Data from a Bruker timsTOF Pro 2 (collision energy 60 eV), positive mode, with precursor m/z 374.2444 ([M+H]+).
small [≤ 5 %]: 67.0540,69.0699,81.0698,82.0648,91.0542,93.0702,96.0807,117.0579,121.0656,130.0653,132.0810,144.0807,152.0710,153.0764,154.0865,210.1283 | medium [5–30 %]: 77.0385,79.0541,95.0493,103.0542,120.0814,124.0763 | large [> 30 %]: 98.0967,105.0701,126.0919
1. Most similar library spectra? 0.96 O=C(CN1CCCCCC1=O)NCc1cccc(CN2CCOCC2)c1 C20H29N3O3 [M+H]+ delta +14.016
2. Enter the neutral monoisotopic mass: 373.2365
3. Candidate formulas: C21H31N3O3 (+1.6 ppm), C18H35ClF3NO (+3.2 ppm), C15H32N7O2P (+4.3 ppm), C15H33F2N3O5 (-4.6 ppm); 29 CHNOPSFCl formulas within 10 ppm
4. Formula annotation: C21H31N3O3
5. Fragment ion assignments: 126.0919 C7H12NO+, 120.0814 C8H10N+, 105.0701 C8H9+, 98.0967 C6H12N+, 95.0493 C6H7O+
6. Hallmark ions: 91.0542 = benzyl/tropylium, 77.0385 = phenyl
7. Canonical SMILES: c1ccc(CN2CCOC(C)C2)cc1CNC(=O)CN1CCCCCC1=O
8. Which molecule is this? N-({3-[(2-methylmorpholin-4-yl)methyl]phenyl}methyl)-2-(2-oxoazepan-1-yl)acetamide
